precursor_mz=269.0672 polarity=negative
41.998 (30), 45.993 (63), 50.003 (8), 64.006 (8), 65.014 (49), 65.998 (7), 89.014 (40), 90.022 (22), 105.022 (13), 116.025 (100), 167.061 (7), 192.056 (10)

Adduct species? [M-H]-. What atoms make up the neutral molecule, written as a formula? C13H10N4O3. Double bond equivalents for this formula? 11. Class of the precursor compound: Organoheterocyclic compounds / Benzoxadiazoles. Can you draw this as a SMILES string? O=[N+]([O-])c1ccc(NCc2ccccc2)c2nonc12. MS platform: Orbitrap ID-X. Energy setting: NCE 60.
